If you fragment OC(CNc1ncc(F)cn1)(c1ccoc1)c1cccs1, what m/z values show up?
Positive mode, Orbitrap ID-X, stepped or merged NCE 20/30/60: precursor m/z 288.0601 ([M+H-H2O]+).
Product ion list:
DOMINANT	147.0260; 174.0372; 260.0652; 288.0603
INTERMEDIATE	115.0297; 175.0212; 245.0418; 270.0498
